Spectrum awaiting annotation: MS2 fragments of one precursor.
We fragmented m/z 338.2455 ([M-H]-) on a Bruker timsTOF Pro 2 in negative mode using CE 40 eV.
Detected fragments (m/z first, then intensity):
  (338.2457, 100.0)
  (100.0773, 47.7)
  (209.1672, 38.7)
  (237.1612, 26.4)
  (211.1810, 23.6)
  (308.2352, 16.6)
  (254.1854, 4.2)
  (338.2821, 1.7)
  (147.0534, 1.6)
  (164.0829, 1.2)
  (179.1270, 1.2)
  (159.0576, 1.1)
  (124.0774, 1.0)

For [M-H]- the neutral molecule weighs 338.2455 + 1.0073 = 339.2528.
Filtering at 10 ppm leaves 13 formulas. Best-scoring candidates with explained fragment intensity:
C11H33N9OS -0.3 ppm, 94%
C18H33N3O3 +1.7 ppm, 96%
C11H30FN9O2 +6.3 ppm, 94%
The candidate C18H33N3O3 wins on explained fragment intensity; error +1.7 ppm, RDBE 4.
Breaking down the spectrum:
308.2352 C17H30N3O2-, loss of formaldehyde (CH2O)
237.1612 C13H21N2O2-, loss of C5H11NO
211.1810 C12H23N2O-, loss of C6H9NO2
209.1672 C12H21N2O-, loss of C6H11NO2
100.0773 C5H10NO-, loss of C13H22N2O2
The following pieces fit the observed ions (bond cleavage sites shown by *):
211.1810 *CN1CCCC(CNC(=O)C(C)(C)C)C1
209.1672 *CN1CCCC(CNC(=O)C(C)(C)C)C1
Annotation: CC(C)(C)C(=O)NCC1CCCN(CC(=O)NC2CCOCC2)C1, C18H33N3O3
